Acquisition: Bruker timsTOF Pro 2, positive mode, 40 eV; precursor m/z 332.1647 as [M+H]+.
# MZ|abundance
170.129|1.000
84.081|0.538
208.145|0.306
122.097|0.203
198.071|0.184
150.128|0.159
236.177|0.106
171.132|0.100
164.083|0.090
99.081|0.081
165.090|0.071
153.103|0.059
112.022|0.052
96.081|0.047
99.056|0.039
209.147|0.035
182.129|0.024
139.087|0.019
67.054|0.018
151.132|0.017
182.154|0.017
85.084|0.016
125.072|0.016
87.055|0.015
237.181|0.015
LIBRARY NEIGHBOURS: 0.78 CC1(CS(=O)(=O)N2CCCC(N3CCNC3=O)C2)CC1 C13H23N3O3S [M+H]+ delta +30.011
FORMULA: C14H25N3O4S
PRECURSOR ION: C14H26N3O4S+
FRAGMENTS: 198.071 C8H12N3OS+, 170.129 C8H16N3O+, 153.103 C8H13N2O+, 122.097 C8H12N+, 112.022 C5H6NS+, 99.081 C6H11O+, 96.081 C6H10N+, 84.081 C5H10N+
NAME: 1-(1-{[1-(methoxymethyl)cyclobutyl]sulfonyl}piperidin-3-yl)imidazolidin-2-one
SMILES: COCC1(S(=O)(=O)N2CCCC(N3CCNC3=O)C2)CCC1
